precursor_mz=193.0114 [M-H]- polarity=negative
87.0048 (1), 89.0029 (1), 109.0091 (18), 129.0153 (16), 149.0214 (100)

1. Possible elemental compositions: C5H10N2O2S2 (+1.6 ppm), C13H6S (-1.8 ppm), C7H5F3O3 (-2.1 ppm), C10H4F2O2 (+3.8 ppm)
2. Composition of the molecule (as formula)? C7H5F3O3
3. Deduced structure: c1(C(F)(F)F)oc(C)cc1C(=O)O
4. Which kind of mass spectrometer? Orbitrap ID-X
5. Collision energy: 20% (normalized)
